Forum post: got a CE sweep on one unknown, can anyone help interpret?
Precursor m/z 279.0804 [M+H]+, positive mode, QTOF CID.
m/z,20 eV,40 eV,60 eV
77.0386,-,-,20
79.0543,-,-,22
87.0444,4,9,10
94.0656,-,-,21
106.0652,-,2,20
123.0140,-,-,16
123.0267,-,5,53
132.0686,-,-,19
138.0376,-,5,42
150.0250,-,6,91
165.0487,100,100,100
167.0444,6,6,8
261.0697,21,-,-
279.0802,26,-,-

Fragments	261.0697 C13H13N2O2S+, 165.0487 C8H9N2S+, 150.0250 C7H6N2S+, 77.0386 C6H5+
Formula	C13H14N2O3S
Smiles	Cc1ccc2nc(NC(=O)CCCC(=O)O)sc2c1
